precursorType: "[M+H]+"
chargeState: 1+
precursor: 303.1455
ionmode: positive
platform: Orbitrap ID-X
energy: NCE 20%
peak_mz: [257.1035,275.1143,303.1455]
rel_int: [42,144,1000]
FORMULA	C15H18N4O3
NEUTRAL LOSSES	C2H4 (ethylene) to 275.1143; C2H6O (ethanol) to 257.1035
GROUPS	ester; aniline nitrogen; benzene ring; pyrimidine
SMILES	CCOC(=O)c1cnc(Nc2ccc(OCC)cc2)nc1N
